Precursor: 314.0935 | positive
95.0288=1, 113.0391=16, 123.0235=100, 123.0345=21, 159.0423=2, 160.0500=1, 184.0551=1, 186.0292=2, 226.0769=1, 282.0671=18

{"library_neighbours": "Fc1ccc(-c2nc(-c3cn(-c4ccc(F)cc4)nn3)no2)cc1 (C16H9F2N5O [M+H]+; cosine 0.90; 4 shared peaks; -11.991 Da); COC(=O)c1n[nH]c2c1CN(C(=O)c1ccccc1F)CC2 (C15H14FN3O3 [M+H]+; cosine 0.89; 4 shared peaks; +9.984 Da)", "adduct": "[M+H]+", "neutral_mass": "313.0863", "candidate_formulas": "C16H12FN3O3 (-0.1 ppm), C14H14F3N3S (+0.5 ppm), C18H16ClNO2 (-2.3 ppm); 27 CHNOPSFCl formulas within 5 ppm", "formula": "C16H12FN3O3", "neutral_losses": "CH4O (methanol) to 282.0671", "rdbe": "12", "class": "Benzenoids > Benzene and substituted derivatives > Benzophenones", "smiles": "COC(=O)Nc1nc2ccc(C(=O)c3ccc(F)cc3)cc2[nH]1", "name": "Flubendazole", "instrument": "Orbitrap ID-X", "collision_energy": "NCE 60%"}
